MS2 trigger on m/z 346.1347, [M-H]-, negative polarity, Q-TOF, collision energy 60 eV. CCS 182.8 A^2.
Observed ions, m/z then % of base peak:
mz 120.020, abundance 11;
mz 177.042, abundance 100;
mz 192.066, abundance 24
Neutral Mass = 347.1416
Candidate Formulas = C12H24ClF2N3O4 (-1.0 ppm), C16H21N5O2S (+1.1 ppm), C12H26FNO7S (+1.7 ppm), C13H22FN5O3S (-2.2 ppm), C15H26ClN3O2S (-4.2 ppm); 63 CHNOPSFCl formulas within 10 ppm
Formula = C16H21N5O2S
Fragments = 192.066 C8H8N4O2-; 177.042 C7H5N4O2-
Groups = tertiary amine, thiophene, imidazole, pyrimidine
Smiles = CC(Cc1ccsc1)N(C)Cc1nc2c(=O)n(C)c(=O)n(C)c2[nH]1
Name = 1,3-dimethyl-8-({methyl[1-(thiophen-3-yl)propan-2-yl]amino}methyl)-2,3,6,9-tetrahydro-1H-purine-2,6-dione
